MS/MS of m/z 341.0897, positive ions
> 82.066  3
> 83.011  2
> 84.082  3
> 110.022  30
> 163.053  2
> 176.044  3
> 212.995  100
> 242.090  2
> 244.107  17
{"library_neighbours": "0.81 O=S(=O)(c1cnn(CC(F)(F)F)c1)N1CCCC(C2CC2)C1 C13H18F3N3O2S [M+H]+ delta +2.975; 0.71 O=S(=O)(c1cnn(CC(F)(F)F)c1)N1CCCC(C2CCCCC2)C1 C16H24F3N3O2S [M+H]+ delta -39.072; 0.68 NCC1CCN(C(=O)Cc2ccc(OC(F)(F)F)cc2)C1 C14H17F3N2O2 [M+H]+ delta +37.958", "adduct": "[M+H]+", "formula": "C11H15F3N4O3S", "rdbe": "5", "smiles": "CC1CN(S(=O)(=O)c2cnn(CC(F)(F)F)c2)CC1C(N)=O", "name": "(3S,4S)-4-methyl-1-{[1-(2,2,2-trifluoroethyl)-1H-pyrazol-4-yl]sulfonyl}pyrrolidine-3-carboxamide", "instrument": "Bruker timsTOF Pro 2", "collision_energy": "40 eV", "ccs": "251.0"}
